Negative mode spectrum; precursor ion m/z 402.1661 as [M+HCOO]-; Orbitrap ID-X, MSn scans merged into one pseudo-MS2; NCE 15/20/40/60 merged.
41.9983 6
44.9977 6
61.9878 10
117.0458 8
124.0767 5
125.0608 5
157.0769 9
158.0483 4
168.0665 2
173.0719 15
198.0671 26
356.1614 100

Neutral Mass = 357.1689
Candidate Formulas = C17H25F2N3OS (-2.1 ppm), C19H26ClF2NO (+2.2 ppm), C19H23N3O4 (-2.7 ppm), C15H19N9O2 (+4.8 ppm); 25 CHNOPSFCl formulas within 5 ppm
Formula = C19H23N3O4
Precursor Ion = C20H24N3O6-
Fragments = 356.1614 C19H22N3O4-, 198.0671 C11H8N3O-, 173.0719 C10H9N2O-, 157.0769 C10H9N2-, 125.0608 C7H9O2-, 124.0767 C7H10NO-, 44.9977 CHO2-, 41.9983 CNO-
Rdbe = 10
Smiles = COc1ccccc1-c1nn(C)cc1C(=O)NC1CCC(C(=O)O)CC1
